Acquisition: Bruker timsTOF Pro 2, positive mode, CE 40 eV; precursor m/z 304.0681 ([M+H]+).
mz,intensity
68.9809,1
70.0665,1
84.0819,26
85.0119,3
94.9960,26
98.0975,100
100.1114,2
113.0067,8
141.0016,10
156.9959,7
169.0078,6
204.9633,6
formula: C12H17NO4S2
smiles: Cc1cc(S(=O)(=O)N2CCC(C)CC2)sc1C(=O)O
